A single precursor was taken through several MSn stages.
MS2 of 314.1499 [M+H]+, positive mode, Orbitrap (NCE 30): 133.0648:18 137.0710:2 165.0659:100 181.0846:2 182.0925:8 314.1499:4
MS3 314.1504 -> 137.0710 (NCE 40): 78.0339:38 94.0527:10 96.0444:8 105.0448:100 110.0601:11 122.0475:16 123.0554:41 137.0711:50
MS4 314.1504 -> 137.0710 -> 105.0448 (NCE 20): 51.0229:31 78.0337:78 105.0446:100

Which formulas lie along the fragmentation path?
C17H20N3O3+ -(C10H11NO2)-> C7H9N2O+ -(CH4O)-> C6H5N2+
formula: C17H19N3O3
smiles: COc1cc(CNC(=O)NC2c3ccccc3CC2O)ccn1
